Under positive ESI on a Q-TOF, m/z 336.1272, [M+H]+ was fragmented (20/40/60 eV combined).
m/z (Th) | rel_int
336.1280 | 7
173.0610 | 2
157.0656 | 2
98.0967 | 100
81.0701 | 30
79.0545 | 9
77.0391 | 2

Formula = C17H21NO4S
Name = N-[(1S,2S)-2-hydroxycyclohexyl]-4-methoxynaphthalene-1-sulfonamide
Smiles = COc1ccc(S(=O)(=O)NC2CCCCC2O)c2ccccc12
